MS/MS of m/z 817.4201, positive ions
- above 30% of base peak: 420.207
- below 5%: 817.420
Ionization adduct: [2M+Na]+. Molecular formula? C23H28FN3O2. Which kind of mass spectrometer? Bruker timsTOF Pro 2. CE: 20 eV. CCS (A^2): 275.6.
